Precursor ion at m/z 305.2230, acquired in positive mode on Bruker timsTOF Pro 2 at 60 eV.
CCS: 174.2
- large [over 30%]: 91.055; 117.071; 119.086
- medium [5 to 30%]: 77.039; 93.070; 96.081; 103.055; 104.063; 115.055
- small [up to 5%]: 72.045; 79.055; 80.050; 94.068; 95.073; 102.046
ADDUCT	[M+H]+
NEUTRAL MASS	304.2151
FORMULA	C18H28N2O2
FRAGMENTS	119.086 C9H11+, 117.071 C9H9+, 104.063 C8H8+, 103.055 C8H7+, 91.055 C7H7+
GROUPS	amide; alcohol; tertiary amine; benzene ring; piperidine
SMILES	CCc1ccccc1CN1CCCC(O)(CC(=O)N(C)C)C1
